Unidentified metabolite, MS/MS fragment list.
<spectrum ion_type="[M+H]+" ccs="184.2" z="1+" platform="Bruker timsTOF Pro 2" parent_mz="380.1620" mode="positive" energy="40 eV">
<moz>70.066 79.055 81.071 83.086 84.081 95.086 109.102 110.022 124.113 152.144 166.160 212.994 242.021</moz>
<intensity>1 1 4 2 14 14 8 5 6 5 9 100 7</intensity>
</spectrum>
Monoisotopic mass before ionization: 379.1541
Which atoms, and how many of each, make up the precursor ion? C16H25F3N3O2S+
What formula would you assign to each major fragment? 212.994 C5H4F3N2O2S+; 95.086 C7H11+; 84.081 C5H10N+
How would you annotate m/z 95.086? C7H11+
Precursor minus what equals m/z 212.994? C11H21N
What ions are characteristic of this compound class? 84.081 = tetrahydropyridinium (piperidine type)
Give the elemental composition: C16H24F3N3O2S
Calc. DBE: 5
Moieties: sulfonamide, piperidine, pyrazole, trifluoromethyl
Deduced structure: O=S(=O)(c1cnn(CC(F)(F)F)c1)N1CCCC(C2CCCCC2)C1
